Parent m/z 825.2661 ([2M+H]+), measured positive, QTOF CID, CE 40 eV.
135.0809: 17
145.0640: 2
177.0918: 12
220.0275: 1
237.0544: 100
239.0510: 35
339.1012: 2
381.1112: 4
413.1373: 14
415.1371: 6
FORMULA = C21H21ClN4O3
FRAGMENTS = 413.1373 C21H22ClN4O3+; 177.0918 C11H13O2+; 135.0809 C9H11O+
SMILES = COC(=O)CC(NC(=O)c1nc(C)n(-c2ccc(Cl)cc2)n1)c1ccc(C)cc1
